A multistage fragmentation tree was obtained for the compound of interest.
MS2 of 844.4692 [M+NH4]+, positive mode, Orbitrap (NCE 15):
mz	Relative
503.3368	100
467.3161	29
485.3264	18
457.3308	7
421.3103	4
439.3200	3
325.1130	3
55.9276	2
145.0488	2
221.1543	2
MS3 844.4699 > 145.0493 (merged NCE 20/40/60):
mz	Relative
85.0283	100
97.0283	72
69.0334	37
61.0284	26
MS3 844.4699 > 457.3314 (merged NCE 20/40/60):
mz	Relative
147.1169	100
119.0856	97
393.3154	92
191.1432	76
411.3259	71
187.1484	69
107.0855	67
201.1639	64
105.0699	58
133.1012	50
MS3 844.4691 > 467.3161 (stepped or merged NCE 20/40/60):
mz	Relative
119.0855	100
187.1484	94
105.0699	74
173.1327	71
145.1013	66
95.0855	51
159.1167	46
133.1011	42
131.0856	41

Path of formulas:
C42H70NO16+ -(C36H61NO12)-> C6H9O4+
C42H70NO16+ -(C13H25NO12)-> C29H45O4+
C42H70NO16+ -(C12H27NO12)-> C30H43O4+
Question: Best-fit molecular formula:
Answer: C42H66O16
Question: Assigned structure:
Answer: CC1CCC2(C(=O)OC3OC(COC4OC(CO)C(O)C(O)C4O)C(O)C(O)C3O)CCC3(C)C(=CCC4C5(C)CCC(O)C(C)(C(=O)O)C5CCC43C)C2C1(C)O
